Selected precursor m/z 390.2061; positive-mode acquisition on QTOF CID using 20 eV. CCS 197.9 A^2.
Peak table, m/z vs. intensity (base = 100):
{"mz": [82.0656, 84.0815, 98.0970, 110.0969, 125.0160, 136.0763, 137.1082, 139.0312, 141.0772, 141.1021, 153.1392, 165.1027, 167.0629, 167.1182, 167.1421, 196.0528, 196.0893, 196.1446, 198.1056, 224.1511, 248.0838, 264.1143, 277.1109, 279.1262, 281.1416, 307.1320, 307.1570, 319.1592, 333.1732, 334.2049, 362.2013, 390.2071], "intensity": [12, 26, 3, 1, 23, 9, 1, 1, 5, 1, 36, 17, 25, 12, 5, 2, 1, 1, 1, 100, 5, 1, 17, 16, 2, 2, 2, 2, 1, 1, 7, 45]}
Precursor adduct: [M+H]+. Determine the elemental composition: C20H28ClN5O. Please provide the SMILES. Cc1c(C(=O)N(C)C(c2ccccc2Cl)C(C)C)nnn1C1CCNCC1.
